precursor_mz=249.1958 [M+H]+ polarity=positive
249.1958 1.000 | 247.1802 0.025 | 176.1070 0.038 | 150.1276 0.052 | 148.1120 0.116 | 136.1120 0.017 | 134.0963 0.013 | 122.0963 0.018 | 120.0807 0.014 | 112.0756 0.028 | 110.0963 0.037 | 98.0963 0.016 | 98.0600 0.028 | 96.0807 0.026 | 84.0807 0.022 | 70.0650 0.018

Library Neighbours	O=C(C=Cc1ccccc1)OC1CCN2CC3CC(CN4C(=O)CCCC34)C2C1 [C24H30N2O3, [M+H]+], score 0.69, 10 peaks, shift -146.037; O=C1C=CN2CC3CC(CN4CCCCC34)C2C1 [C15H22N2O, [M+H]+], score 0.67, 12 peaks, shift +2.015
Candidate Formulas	C15H24N2O (-1.4 ppm), C8H21FN8 (+4.8 ppm)
Formula	C15H24N2O
Diagnostic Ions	84.0807 = tetrahydropyridinium (piperidine type)
Class	Lupin alkaloids / Matrine alkaloids
Np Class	Alkaloids > Lysine alkaloids > Quinolizidine alkaloids
Smiles	O=C1CCCC2C3CCCN4CCCC(CN12)C34
Reported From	Sophora flavescens, Sophora alopecuroides and others
Instrument	Orbitrap ID-X
Collision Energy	merged NCE 20/60
